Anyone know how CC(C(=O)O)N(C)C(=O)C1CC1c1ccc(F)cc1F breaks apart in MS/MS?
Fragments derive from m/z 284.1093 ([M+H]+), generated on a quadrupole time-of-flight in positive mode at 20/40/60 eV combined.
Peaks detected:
104.0716:16 123.0238:3 127.0363:43 133.0459:41 143.0302:13 151.0363:15 153.0519:37 161.0405:3 163.0362:46 180.0391:3 181.0467:100 191.0421:7
